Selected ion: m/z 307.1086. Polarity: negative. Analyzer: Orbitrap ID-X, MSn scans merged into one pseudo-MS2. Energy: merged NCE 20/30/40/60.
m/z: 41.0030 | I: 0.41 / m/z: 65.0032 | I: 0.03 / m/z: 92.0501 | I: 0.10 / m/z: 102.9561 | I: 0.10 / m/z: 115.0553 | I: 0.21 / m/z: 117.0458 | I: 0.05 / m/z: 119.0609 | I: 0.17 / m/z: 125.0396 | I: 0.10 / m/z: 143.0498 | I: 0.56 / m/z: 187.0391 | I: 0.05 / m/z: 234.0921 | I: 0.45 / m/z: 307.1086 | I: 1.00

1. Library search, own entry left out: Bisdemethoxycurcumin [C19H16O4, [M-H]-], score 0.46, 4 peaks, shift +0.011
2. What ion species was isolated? [M-H]-
3. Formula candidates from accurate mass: C8H14F2N8O3 (+0.6 ppm), C18H16N2O3 (-0.7 ppm), C13H17ClN6O (+2.1 ppm), C15H17FN2O4 (-4.4 ppm); 22 CHNOPSFCl formulas within 5 ppm
4. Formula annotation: C18H16N2O3
5. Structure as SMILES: O=C(O)c1cccc(-c2ccc(CNCc3cccnc3)o2)c1
